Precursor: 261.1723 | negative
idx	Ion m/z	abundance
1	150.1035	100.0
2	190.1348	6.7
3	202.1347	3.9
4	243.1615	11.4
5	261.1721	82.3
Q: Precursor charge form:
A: [M-H]-
Q: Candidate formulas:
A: C14H22N4O (+0.8 ppm), C11H23FN4O2 (-3.5 ppm), C12H27N2O2P (-5.5 ppm), C7H19FN10 (+6.7 ppm); 7 CHNOPSFCl formulas within 10 ppm
Q: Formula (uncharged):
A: C14H22N4O
Q: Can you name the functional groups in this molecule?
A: amide, pyrimidine
Q: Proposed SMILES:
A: CC(C)(C)c1nccc(NC2CCCC2C(N)=O)n1
Q: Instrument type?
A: Bruker timsTOF Pro 2
Q: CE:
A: 20/40/60 eV combined
Q: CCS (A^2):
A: 167.2
